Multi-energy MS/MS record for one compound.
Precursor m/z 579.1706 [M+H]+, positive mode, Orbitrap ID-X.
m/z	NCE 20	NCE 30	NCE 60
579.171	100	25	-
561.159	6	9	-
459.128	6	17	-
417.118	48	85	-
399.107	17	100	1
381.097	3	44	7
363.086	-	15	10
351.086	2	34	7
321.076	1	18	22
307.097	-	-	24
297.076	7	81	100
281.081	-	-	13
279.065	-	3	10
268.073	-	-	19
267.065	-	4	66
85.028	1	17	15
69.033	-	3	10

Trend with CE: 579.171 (C27H31O14+) dominant early, 297.076 (C17H13O5+) dominant late.
Fragment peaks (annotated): 459.128 C23H23O10+, 417.118 C21H21O9+, 399.107 C21H19O8+, 381.097 C21H17O7+, 363.086 C21H15O6+, 351.086 C20H15O6+, 321.076 C19H13O5+, 297.076 C17H13O5+
What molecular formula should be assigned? C27H30O14
Structure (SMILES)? O=c1c(-c2ccc(OC3OC(CO)C(O)C(O)C3O)cc2)coc2c(C3OC(CO)C(O)C(O)C3O)c(O)ccc12
